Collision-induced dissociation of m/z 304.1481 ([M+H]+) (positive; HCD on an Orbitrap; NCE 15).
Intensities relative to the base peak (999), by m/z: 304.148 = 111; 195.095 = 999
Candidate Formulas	C16H21N3OS (+1.0 ppm), C12H24ClF2NO3 (-1.5 ppm), C15H23ClFNO2 (+2.3 ppm), C11H16F3N7 (-3.6 ppm), C14H26NO2PS (-4.5 ppm); 13 CHNOPSFCl formulas within 5 ppm
Formula	C16H21N3OS
Fragments	195.095 C10H15N2S+
Smiles	Cc1cnc(N2CCC(COc3ncccc3C)CC2)s1
Name	3-methyl-2-{[1-(5-methyl-1,3-thiazol-2-yl)piperidin-4-yl]methoxy}pyridine
